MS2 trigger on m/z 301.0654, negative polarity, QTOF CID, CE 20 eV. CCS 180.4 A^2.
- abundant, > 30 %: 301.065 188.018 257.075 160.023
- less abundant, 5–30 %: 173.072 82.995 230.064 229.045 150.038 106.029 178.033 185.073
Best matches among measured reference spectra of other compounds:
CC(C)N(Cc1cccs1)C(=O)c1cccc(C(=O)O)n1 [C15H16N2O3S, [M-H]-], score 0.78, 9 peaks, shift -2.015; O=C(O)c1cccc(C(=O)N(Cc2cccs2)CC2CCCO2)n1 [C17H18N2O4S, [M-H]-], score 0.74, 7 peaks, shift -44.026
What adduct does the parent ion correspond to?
[M-H]-
Write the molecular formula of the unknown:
C15H14N2O3S
Best-matching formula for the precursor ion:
C15H13N2O3S-
What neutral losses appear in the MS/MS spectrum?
CO2 (carbon dioxide) to 257.075
Inferred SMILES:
O=C(O)c1cccc(C(=O)N2CCCC2c2cccs2)n1
Which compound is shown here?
6-[2-(thiophen-2-yl)pyrrolidine-1-carbonyl]pyridine-2-carboxylic acid
